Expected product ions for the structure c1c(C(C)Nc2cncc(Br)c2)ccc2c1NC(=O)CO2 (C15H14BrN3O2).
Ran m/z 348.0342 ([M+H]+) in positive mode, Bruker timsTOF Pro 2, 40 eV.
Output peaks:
91.055   7 [C7H7+];
94.054   18 [C5H6N2+];
103.056   2 [C8H7+];
106.066   5 [C7H8N+];
119.050   11 [C8H7O+];
120.082   6 [C8H10N+];
130.065   2 [C9H8N+];
131.050   4 [C9H7O+];
148.077   28 [C9H10NO+];
172.972   61 [C5H6BrN2+];
176.071   100 [C10H10NO2+]
CCS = 179.3
